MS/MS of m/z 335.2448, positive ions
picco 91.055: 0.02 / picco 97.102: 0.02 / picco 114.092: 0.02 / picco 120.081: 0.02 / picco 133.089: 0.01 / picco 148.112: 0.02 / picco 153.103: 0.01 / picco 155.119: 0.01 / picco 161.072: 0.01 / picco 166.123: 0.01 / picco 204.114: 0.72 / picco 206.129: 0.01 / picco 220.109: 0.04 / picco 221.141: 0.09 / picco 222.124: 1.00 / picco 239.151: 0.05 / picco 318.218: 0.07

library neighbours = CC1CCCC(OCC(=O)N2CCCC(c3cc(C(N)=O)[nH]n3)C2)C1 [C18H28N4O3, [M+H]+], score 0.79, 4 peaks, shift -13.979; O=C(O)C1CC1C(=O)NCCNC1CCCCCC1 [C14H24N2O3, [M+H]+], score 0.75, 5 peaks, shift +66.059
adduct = [M+H]+
formula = C18H30N4O2
fragments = 318.218 C18H28N3O2+, 239.151 C11H19N4O2+, 222.124 C11H16N3O2+, 221.141 C11H17N4O+, 204.114 C11H14N3O+
rdbe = 6
smiles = NC(=O)c1cc(C2CCCN(CCOC3CCCCCC3)C2)n[nH]1
instrument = Bruker timsTOF Pro 2
collision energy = 40 eV
ccs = 191.9
